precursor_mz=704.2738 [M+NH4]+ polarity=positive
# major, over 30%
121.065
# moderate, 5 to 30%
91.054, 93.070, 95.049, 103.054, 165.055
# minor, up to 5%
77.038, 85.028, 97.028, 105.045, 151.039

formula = C31H42O17
fragments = 165.055 C9H9O3+, 121.065 C8H9O+, 103.054 C8H7+, 95.049 C6H7O+, 93.070 C7H9+, 91.054 C7H7+, 85.028 C4H5O2+
np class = Terpenoids > Monoterpenoids
smiles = c1cc(O)ccc1CCOC(=O)CC1C(C(=O)OC)=COC(OC2OC(COC3OC(CO)C(O)C(O)C3O)C(O)C(O)C2O)C1=CC
name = Excelside b
main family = Oleaceae
instrument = Orbitrap ID-X
collision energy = 60% (normalized)
